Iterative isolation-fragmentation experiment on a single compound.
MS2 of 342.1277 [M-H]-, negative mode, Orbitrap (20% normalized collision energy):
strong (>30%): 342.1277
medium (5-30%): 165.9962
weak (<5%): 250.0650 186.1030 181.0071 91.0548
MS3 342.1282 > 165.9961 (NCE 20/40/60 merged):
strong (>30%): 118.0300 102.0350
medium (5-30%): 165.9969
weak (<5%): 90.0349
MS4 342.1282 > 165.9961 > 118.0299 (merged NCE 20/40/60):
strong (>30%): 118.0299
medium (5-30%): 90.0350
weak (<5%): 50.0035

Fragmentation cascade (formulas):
C18H20N3O2S- -(C11H16N2)-> C7H4NO2S- -(OS)-> C7H4NO-
Q: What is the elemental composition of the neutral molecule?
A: C18H21N3O2S
Q: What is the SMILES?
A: CN(C)CC(Cc1ccccc1)NS(=O)(=O)c1ccc(C#N)cc1
